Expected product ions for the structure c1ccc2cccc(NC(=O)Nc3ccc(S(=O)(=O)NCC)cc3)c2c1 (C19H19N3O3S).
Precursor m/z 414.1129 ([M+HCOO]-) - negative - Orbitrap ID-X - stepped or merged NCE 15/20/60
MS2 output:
368.1064 <16%>[C19H18N3O3S-] 225.0332 <15%>[C9H9N2O3S-] 199.0538 <100%> 161.0723 <3%> 155.0049 <13%>[C6H5NO2S-] 142.0664 <5%>[C10H8N-] 121.9918 <12%> 107.0378 <5%> 107.0048 <9%>[C2H5NO2S-] 92.0505 <17%>[C6H6N-] 64.9701 <3%>[HO2S-] 63.9623 <3%>[O2S-]
